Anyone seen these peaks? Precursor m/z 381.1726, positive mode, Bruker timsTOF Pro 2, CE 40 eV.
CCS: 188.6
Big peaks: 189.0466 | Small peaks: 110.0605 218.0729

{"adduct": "[M+H]+", "formula": "C21H21FN4O2", "fragments": "189.0466 C10H6FN2O+", "groups": "amide; benzene ring; pyridine; piperidine; pyrazole; aryl fluoride", "smiles": "Cc1cccnc1OC1CCN(C(=O)c2ccn(-c3ccccc3F)n2)CC1"}
